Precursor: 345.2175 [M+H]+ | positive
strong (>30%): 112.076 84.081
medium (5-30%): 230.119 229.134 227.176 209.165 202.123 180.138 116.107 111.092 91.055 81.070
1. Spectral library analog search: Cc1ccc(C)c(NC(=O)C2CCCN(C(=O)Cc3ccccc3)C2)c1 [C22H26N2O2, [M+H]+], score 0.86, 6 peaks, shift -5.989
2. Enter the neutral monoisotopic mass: 344.2100
3. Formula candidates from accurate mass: C20H28N2O3 (+0.7 ppm), C13H28N8OS (-1.3 ppm), C15H28F4N2O2 (+4.5 ppm), C19H33ClO3 (-4.6 ppm), C14H30F2N2O5 (-6.0 ppm); 27 CHNOPSFCl formulas within 10 ppm
4. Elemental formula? C20H28N2O3
5. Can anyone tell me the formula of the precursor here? C20H29N2O3+
6. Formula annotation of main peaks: 230.119 C14H16NO2+, 229.134 C14H17N2O+, 227.176 C12H23N2O2+, 209.165 C12H21N2O+, 202.123 C13H16NO+, 112.076 C6H10NO+, 91.055 C7H7+, 84.081 C5H10N+
7. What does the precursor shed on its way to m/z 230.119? C6H13NO
8. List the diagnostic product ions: 91.055 = benzyl/tropylium; 84.081 = tetrahydropyridinium (piperidine type)
9. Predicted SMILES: O=C(NCC1CCCC1O)C1CCCN(C(=O)Cc2ccccc2)C1
10. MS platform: Bruker timsTOF Pro 2
11. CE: 40 eV
12. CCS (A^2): 253.0
